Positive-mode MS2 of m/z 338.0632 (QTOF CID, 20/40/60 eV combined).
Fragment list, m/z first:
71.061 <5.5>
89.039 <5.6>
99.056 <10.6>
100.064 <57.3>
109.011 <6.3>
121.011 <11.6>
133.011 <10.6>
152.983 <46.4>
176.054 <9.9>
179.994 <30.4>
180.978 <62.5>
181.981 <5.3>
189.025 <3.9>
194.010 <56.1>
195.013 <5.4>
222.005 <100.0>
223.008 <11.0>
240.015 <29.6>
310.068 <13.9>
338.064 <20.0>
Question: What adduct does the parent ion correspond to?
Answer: [M+H]+
Question: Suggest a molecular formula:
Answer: C14H15N3O3S2
Question: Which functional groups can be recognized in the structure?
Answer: lactam; sulfonamide; benzene ring; piperazine; thiazole
Question: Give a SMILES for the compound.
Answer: Cc1nc(S(=O)(=O)N2CCNC(=O)C2)c(-c2ccccc2)s1
Question: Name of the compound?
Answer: 4-[(2-methyl-5-phenyl-1,3-thiazol-4-yl)sulfonyl]piperazin-2-one
